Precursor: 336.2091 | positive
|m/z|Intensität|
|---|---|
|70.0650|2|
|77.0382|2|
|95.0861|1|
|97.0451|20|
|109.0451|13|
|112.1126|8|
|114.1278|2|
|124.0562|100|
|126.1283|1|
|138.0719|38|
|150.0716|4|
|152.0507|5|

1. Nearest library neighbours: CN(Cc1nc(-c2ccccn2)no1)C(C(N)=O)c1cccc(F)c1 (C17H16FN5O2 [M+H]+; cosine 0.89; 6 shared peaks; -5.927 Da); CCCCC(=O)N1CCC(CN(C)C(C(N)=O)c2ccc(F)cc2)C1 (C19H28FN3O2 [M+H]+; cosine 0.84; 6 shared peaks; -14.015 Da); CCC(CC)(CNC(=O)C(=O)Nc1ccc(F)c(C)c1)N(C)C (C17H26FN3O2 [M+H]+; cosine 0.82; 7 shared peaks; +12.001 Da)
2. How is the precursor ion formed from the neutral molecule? [M+H]+
3. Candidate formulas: C11H26FN9S (+0.7 ppm), C18H26FN3O2 (+2.7 ppm), C23H26FN (-9.3 ppm); 21 CHNOPSFCl formulas within 10 ppm
4. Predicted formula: C18H26FN3O2
5. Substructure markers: 109.0451 = fluorobenzyl
6. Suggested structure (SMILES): CC1CCCC(C)N1C(=O)CN(C)C(C(N)=O)c1cccc(F)c1
7. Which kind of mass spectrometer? Bruker timsTOF Pro 2
8. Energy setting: 60 eV
9. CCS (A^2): 180.3
